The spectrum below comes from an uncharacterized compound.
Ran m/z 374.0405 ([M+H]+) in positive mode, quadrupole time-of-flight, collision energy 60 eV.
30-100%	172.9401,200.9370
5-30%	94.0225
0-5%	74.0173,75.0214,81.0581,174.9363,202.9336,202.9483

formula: C15H17BrFNO4
name: 3-[1-(2-bromo-5-fluorophenyl)-N-[(oxolan-2-yl)methyl]formamido]propanoic acid
smiles: O=C(O)CCN(CC1CCCO1)C(=O)c1cc(F)ccc1Br
